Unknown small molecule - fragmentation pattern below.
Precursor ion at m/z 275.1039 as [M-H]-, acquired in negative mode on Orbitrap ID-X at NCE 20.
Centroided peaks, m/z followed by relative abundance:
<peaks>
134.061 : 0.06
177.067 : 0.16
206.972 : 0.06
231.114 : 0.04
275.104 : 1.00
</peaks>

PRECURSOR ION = C14H15N2O4-
FRAGMENTS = 231.114 C13H15N2O2-, 177.067 C9H9N2O2-, 134.061 C8H8NO-
FORMULA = C14H16N2O4
GROUPS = carboxylic acid; amide; benzene ring
SMILES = CC(=O)Nc1ccc(C(=O)NCC2(C(=O)O)CC2)cc1
